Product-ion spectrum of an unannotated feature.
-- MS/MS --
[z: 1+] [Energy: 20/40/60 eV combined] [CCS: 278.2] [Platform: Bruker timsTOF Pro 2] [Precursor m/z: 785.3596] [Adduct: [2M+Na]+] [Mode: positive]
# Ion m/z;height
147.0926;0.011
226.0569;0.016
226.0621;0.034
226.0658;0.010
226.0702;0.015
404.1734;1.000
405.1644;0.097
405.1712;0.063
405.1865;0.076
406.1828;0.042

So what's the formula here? C17H27N5O3S. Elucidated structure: CCn1cc(C2OCCCC2NS(=O)(=O)c2cn(CC(C)C)cn2)cn1.
